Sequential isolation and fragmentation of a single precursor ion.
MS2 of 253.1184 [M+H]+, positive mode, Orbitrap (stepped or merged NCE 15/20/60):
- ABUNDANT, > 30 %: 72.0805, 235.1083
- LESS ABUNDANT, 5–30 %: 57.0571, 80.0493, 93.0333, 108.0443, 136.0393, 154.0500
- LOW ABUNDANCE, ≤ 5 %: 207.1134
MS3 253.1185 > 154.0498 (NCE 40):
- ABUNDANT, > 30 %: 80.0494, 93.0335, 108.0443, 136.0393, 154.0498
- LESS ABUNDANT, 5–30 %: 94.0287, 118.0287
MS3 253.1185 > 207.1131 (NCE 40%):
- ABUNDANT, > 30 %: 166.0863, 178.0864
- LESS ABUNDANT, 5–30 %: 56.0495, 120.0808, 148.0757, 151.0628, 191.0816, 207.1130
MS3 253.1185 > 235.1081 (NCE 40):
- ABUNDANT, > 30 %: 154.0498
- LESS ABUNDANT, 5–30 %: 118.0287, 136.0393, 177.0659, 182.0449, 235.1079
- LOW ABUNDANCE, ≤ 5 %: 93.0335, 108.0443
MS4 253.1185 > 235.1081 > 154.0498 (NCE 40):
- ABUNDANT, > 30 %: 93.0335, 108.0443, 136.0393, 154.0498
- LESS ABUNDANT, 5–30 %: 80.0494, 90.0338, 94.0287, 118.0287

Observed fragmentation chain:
C12H17N2O4+ -(CH2O2)-> C11H15N2O2+
C12H17N2O4+ -(H2O)-> C12H15N2O3+
formula	C12H16N2O4
smiles	c1(C(=O)N(C)CC(C)O)ccc(C(=O)O)c(C)n1
